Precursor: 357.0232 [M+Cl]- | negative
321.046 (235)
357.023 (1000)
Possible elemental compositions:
C15H15ClN2O2S (-1.5 ppm), C7H17Cl2FN6OS (-2.4 ppm), C11H13F2N2O5P (+2.4 ppm), C14H4F2N8 (+3.4 ppm), C11H16FN2O4PS (-4.5 ppm); 48 CHNOPSFCl formulas within 5 ppm
Candidate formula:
C15H15ClN2O2S
What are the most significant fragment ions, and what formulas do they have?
321.046 C15H14ClN2O2S-
Structure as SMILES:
O=C(Cc1ccc(Cl)cc1)NCCNC(=O)c1cccs1
Instrument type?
Orbitrap ID-X
Collision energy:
NCE 15
